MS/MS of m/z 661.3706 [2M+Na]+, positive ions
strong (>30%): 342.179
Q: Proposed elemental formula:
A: C17H25N3O3
Q: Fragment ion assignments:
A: 342.179 C17H25N3NaO3+
Q: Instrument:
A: Bruker timsTOF Pro 2
Q: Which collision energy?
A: 20/40/60 eV combined
Q: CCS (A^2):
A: 252.1
